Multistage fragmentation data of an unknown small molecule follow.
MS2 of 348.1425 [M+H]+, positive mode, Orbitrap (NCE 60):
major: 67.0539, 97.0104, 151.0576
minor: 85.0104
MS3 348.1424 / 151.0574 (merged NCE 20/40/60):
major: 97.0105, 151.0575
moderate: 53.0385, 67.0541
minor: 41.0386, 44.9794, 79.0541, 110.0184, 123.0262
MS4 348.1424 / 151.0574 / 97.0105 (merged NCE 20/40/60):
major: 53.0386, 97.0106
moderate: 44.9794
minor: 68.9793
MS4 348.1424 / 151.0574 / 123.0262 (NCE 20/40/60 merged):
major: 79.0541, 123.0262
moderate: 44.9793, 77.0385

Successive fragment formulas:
C19H23FNO2S+, minus C10H12FNO2 gives C9H11S+, minus C4H6 gives C5H5S+
C19H23FNO2S+, minus C10H12FNO2 gives C9H11S+, minus C2H4 gives C7H7S+
1. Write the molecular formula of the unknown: C19H22FNO2S
2. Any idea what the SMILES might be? COC(CNC(=O)C1(c2cccs2)CCCC1)c1cccc(F)c1
